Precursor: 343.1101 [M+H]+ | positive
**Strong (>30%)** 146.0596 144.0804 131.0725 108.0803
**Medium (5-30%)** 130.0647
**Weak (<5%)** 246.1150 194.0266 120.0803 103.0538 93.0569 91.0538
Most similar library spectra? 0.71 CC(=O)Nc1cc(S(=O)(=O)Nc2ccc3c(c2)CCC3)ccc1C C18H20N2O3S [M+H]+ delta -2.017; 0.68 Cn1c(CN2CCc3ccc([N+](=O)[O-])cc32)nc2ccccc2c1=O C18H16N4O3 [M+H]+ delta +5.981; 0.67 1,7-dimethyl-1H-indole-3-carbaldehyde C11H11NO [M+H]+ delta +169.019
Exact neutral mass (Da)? 342.1038
Which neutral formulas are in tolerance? C13H25Cl2N2O2P (-0.7 ppm), C18H21ClF2S (+2.2 ppm), C18H18N2O3S (-2.9 ppm), C9H17F2N6O4P (+3.3 ppm); 46 CHNOPSFCl formulas within 5 ppm
Candidate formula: C18H18N2O3S
SMILES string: Cc1ccc(NC(=O)CS(=O)(=O)c2cn(C)c3ccccc23)cc1
Instrument: Orbitrap ID-X
Collision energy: NCE 60%
